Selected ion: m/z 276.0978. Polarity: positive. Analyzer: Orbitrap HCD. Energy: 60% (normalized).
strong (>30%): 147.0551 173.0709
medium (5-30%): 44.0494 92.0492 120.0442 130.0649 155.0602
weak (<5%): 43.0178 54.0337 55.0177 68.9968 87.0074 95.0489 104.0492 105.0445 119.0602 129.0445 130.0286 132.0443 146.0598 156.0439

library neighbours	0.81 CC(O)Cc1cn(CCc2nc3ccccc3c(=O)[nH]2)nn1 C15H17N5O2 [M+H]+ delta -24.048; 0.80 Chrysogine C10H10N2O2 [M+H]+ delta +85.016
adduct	[M+H]+
neutral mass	275.0906
candidate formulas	C13H13N3O4 (-0.3 ppm), C13H19ClFNS (-2.0 ppm), C8H16F3N3O2S (-3.7 ppm), C8H13F4N3O3 (+4.4 ppm), C14H14FN3S (+4.6 ppm); 12 CHNOPSFCl formulas within 5 ppm
formula	C13H13N3O4
class	Benzodiazines
smiles	[nH]1c(C(C)NC(=O)CC(=O)O)nc(=O)c2ccccc12
